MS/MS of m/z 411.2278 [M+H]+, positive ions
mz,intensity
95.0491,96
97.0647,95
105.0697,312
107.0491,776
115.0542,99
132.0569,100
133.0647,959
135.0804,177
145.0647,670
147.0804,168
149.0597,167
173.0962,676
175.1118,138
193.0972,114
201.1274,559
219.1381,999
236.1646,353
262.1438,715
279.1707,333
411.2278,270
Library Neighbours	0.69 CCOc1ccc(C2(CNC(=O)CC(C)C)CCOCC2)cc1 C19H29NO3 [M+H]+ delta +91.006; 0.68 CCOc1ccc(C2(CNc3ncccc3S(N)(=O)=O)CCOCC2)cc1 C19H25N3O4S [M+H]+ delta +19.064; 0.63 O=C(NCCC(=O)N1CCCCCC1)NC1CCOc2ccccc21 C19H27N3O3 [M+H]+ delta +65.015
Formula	C24H30N2O4
Fragments	262.1438 C15H20NO3+, 219.1381 C14H19O2+, 173.0962 C12H13O+, 133.0647 C9H9O+, 107.0491 C7H7O+
Groups	phenol, urea, benzene ring
Smiles	CCOc1ccc(C2(CNC(=O)NC3CCc4c(O)cccc43)CCOCC2)cc1
Instrument	Orbitrap ID-X, MSn scans merged into one pseudo-MS2
Collision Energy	merged NCE 15/20/30/40/60
